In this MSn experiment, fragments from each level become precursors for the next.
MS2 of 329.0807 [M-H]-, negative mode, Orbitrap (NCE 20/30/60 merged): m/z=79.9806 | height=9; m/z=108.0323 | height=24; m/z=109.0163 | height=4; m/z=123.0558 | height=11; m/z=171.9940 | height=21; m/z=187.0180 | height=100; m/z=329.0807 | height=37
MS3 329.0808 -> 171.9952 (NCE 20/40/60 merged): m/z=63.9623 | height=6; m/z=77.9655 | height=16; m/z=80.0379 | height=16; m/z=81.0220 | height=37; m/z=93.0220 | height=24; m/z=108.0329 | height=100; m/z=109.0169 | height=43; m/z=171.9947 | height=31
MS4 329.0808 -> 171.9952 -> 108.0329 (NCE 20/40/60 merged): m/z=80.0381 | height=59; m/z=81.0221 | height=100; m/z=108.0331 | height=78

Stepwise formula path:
C13H17N2O6S- -(C8H13O3)-> C5H4N2O3S-
formula	C13H18N2O6S
smiles	COc1cncc(S(=O)(=O)NCC2(C(=O)O)CCOCC2)c1
